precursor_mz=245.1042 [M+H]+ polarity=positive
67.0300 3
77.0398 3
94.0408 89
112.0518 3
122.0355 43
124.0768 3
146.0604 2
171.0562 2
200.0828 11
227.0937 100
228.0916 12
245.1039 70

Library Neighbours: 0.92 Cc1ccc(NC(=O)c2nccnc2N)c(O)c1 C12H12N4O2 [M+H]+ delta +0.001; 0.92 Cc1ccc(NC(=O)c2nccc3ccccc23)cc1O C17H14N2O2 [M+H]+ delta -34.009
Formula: C12H12N4O2
Fragments: 227.0937 C12H11N4O+, 200.0828 C11H10N3O+, 124.0768 C7H10NO+, 122.0355 C5H4N3O+, 94.0408 C4H4N3+, 77.0398 C6H5+
Diagnostic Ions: 77.0398 = phenyl
Smiles: Cc1cccc(NC(=O)c2nccnc2N)c1O
Instrument: Bruker timsTOF Pro 2
Collision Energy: 20/40/60 eV combined
Ccs: 159.0
